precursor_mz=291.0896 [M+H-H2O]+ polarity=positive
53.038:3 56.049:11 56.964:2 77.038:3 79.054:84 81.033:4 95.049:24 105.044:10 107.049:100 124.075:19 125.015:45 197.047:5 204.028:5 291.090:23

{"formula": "C15H17ClN2O3", "precursor_ion": "C15H16ClN2O2+", "diagnostic_ions": "125.015 = chlorobenzyl; 77.038 = phenyl", "rdbe": "8", "groups": "alcohol; urea; benzene ring; furan; aryl chloride", "smiles": "c1cc(Cl)ccc1CNC(=O)NCCC(O)c1ccco1", "instrument": "Orbitrap ID-X", "collision_energy": "merged NCE 15/20/60"}
